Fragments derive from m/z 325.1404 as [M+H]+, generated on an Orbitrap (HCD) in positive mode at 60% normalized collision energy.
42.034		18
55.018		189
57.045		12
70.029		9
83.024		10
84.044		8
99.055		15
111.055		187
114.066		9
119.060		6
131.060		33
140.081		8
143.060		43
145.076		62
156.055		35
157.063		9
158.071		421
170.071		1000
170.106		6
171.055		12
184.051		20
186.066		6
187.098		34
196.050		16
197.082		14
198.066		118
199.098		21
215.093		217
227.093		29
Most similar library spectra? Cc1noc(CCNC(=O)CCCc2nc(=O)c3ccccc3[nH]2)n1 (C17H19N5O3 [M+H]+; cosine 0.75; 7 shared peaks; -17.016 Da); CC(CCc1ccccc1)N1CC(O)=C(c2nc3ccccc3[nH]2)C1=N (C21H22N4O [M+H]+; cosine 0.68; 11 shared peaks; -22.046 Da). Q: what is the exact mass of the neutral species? 324.1335. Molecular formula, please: C16H16N6O2. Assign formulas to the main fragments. 215.093 C11H11N4O+; 198.066 C11H8N3O+; 170.071 C10H8N3+; 158.071 C9H8N3+; 145.076 C9H9N2+; 143.060 C9H7N2+; 111.055 C5H7N2O+; 55.018 C3H3O+. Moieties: benzene ring; imidazole. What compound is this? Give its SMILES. Cc1noc(CCN2CC(O)=C(c3nc4ccccc4[nH]3)C2=N)n1.
